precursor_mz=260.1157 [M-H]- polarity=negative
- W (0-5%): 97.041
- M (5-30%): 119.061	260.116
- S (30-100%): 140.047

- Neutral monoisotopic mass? 261.1226
- Candidate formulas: C12H15N5O2 (+1.5 ppm), C9H19ClF3N3 (+3.9 ppm), C7H16ClN9 (+4.8 ppm), C11H20ClN3O2 (-5.5 ppm), C6H17F2N5O4 (-7.2 ppm); 11 CHNOPSFCl formulas within 10 ppm
- Composition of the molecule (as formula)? C12H15N5O2
- Sum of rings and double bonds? 8
- Proposed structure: [nH]1ncc2c1C(NC(=O)c1cn(C)c(=O)[nH]1)CCC2
- What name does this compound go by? 1-methyl-2-oxo-N-(4,5,6,7-tetrahydro-1H-indazol-7-yl)-2,3-dihydro-1H-imidazole-4-carboxamide
- Instrument: Bruker timsTOF Pro 2
- Collision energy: stepped 20/40/60 eV
- Collision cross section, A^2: 163.7
